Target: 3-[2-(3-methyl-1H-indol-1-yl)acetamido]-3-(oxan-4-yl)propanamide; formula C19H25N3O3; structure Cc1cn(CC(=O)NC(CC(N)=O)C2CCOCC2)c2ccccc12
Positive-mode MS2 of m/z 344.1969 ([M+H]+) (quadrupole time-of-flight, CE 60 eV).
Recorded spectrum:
77.0386 (14, C6H5+), 91.0544 (15, C7H7+), 93.0704 (3, C7H9+), 103.0542 (3), 107.0487 (2, C7H7O+), 115.0544 (7, C9H7+), 117.0694 (3), 127.0548 (4, C10H7+), 128.0497 (6, C9H6N+), 143.0737 (14, C10H9N+), 144.0814 (100, C10H10N+)
